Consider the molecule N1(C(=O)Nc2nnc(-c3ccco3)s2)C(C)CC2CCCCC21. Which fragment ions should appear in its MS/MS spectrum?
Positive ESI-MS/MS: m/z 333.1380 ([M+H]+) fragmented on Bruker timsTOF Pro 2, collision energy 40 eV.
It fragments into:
pk 194.0028 100 C7H4N3O2S+;
pk 81.0704 56 C6H9+;
pk 166.1237 45 C10H16NO+;
pk 123.1177 36 C9H15+;
pk 166.0078 10 C6H4N3OS+;
pk 140.1441 7 C9H18N+;
pk 79.0547 6 C6H7+
Collision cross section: 179.9
